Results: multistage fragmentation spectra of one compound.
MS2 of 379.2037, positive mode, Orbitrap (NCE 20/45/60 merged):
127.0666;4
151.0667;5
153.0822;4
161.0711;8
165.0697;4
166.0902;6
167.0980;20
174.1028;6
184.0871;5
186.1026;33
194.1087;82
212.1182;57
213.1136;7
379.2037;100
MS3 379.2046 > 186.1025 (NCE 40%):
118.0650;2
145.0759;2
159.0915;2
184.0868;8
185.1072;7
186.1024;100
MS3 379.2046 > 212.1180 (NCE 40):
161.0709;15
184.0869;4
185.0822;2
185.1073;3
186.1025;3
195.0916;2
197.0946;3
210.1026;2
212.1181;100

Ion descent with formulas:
C21H24FN6+ -(C10H12FN3)-> C11H12N3+
C21H24FN6+ -(C8H10FN3)-> C13H14N3+
Adduct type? [M+H]+
Which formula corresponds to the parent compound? C21H23FN6
Candidate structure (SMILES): Cc1nc(C2CC2)nc(N2CCN(c3nc4c(cc3C#N)CCC4)CC2)c1F
